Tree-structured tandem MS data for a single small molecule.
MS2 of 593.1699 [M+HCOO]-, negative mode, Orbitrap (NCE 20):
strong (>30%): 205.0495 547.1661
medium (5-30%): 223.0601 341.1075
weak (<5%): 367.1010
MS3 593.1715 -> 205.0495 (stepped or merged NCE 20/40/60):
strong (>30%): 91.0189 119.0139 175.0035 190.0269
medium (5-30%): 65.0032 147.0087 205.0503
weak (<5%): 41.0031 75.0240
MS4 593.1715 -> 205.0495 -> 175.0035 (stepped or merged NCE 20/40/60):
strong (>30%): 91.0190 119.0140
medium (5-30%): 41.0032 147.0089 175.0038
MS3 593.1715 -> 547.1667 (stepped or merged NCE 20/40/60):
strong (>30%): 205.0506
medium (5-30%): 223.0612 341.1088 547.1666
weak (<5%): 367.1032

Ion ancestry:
C24H33O17- -(C13H24O13)-> C11H9O4- -(C2H6)-> C9H3O4-
C24H33O17- -(CH2O2)-> C23H31O15-
From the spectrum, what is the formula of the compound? C23H32O15
SMILES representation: COc1cc(C=CC(=O)OC2C(O)C(CO)OC2(CO)OC2OC(CO)C(O)C(O)C2O)cc(OC)c1O
Identify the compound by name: Sibiricose A6
Characteristic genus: Polygala
